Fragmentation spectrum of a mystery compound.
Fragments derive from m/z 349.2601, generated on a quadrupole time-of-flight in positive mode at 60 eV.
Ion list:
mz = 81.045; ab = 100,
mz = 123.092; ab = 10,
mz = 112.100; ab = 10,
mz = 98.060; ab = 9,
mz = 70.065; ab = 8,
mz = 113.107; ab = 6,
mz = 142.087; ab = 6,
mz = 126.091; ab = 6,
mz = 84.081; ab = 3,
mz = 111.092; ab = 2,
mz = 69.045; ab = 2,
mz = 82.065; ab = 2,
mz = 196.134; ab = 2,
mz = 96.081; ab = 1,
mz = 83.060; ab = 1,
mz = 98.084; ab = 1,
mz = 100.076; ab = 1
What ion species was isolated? [M+H]+
Which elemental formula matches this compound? C19H32N4O2
Common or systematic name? 2-(cyclopropylmethoxy)-1-(4-{[1-(propan-2-yl)-1H-imidazol-2-yl]methyl}-1,4-diazepan-1-yl)propan-1-one
Best-matching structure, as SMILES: CC(OCC1CC1)C(=O)N1CCCN(Cc2nccn2C(C)C)CC1
